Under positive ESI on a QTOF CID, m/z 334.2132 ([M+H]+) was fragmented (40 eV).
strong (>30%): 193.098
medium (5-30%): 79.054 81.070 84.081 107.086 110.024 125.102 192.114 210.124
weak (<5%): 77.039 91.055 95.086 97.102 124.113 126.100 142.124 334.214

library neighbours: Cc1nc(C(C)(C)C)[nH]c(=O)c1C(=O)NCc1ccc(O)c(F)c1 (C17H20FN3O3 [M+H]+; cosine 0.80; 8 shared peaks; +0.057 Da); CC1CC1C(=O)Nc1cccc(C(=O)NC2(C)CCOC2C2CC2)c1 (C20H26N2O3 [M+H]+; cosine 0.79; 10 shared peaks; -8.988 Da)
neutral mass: 333.2052
formula: C18H27N3O3
precursor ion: C18H28N3O3+
fragments: 193.098 C10H13N2O2+; 192.114 C10H14N3O+; 79.054 C6H7+
smiles: Cc1nc(C(C)(C)C)[nH]c(=O)c1C(=O)NC1CCCC2OCCC12
